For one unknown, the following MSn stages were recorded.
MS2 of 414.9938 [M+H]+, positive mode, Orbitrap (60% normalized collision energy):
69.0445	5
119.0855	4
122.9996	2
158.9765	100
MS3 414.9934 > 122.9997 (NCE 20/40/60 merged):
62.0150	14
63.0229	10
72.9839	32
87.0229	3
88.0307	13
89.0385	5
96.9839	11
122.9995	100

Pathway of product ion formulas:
C18H15Cl4N2O+ -(C11H11Cl3N2O)-> C7H4Cl+
1. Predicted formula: C18H14Cl4N2O
2. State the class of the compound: Benzene and substituted derivatives / Benzylethers
3. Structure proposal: Clc1ccc(C(Cn2ccnc2)OCc2c(Cl)cccc2Cl)c(Cl)c1
4. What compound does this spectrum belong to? Isoconazole
